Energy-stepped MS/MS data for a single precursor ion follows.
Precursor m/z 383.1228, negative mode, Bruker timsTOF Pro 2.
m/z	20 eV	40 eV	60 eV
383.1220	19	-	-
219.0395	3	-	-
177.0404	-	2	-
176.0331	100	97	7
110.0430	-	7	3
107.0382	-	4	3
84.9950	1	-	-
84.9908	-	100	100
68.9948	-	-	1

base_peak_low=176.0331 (C7H5F3NO-); base_peak_high=84.9908 (CF3O-)
ADDUCT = [M-H]-
FRAGMENTS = 176.0331 C7H5F3NO-; 84.9908 CF3O-
FORMULA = C18H19F3N2O4
SMILES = c1(OC(F)(F)F)ccc(NC(=O)NCCc2ccc(OC)c(OC)c2)cc1
